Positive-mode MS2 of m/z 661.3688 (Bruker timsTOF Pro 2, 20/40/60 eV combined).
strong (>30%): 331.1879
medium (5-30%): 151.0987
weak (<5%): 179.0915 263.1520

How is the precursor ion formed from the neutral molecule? [2M+H]+. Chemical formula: C16H22N6O2. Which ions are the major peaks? 331.1879 C16H23N6O2+, 151.0987 C7H11N4+. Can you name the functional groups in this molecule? amide, methoxy, tertiary amine, pyridine. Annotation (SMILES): COc1ncccc1CCNC(=O)C1Cn2c(C)nnc2CN1C. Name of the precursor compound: N-[2-(2-methoxypyridin-3-yl)ethyl]-3,7-dimethyl-5H,6H,7H,8H-[1,2,4]triazolo[4,3-a]pyrazine-6-carboxamide.
